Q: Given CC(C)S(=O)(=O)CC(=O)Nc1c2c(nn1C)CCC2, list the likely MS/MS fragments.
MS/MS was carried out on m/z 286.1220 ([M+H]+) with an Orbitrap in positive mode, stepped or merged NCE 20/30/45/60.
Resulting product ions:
m/z: 286.1220; y: 1.000; label: C12H20N3O3S+ | m/z: 180.1132; y: 0.867; label: C9H14N3O+ | m/z: 136.0867; y: 0.339; label: C7H10N3+ | m/z: 107.0601; y: 0.141; label: C6H7N2+ | m/z: 138.1024; y: 0.132; label: C7H12N3+ | m/z: 162.1024; y: 0.117; label: C9H12N3+ | m/z: 121.0757; y: 0.090; label: C7H9N2+ | m/z: 135.0914; y: 0.082 | m/z: 178.0977; y: 0.075; label: C9H12N3O+ | m/z: 108.0553; y: 0.054; label: C5H6N3+ | m/z: 164.0818; y: 0.047; label: C8H10N3O+ | m/z: 122.0835; y: 0.042; label: C7H10N2+ | m/z: 94.0648; y: 0.035 | m/z: 179.1055; y: 0.034 | m/z: 109.0757; y: 0.033; label: C6H9N2+ | m/z: 119.0601; y: 0.031; label: C7H7N2+ | m/z: 137.0945; y: 0.028; label: C7H11N3+ | m/z: 110.0710; y: 0.027; label: C5H8N3+ | m/z: 150.0790; y: 0.024; label: C8H10N2O+ | m/z: 80.0491; y: 0.021
